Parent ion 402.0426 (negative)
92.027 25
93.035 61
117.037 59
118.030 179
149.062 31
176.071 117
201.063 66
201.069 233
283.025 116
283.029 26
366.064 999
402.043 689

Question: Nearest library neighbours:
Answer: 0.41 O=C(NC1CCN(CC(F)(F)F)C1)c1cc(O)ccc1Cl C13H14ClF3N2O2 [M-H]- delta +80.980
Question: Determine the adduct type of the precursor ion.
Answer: [M-H]-
Question: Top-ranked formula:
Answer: C19H15Cl2N3O3
Question: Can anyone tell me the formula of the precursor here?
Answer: C19H14Cl2N3O3-
Question: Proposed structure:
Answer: O=C(NC1CC1)c1cccc(OCc2nnc(-c3ccc(Cl)cc3Cl)o2)c1
Question: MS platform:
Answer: Bruker timsTOF Pro 2
Question: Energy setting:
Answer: stepped 20/40/60 eV
Question: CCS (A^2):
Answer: 191.7
